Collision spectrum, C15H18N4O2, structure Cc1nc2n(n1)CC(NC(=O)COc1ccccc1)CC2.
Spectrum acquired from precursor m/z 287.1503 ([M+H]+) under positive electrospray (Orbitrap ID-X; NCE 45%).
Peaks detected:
TALL (>30%): 136.0869	151.0978
MEDIUM (5-30%): 110.0711	134.0712	97.0632	135.0790	107.0490	98.0598	287.1516
SHORT (<5%): 79.0539	95.0602	56.0492	68.0492	165.1137	154.0976	96.0442	124.0868	95.0490	69.0444	82.0649
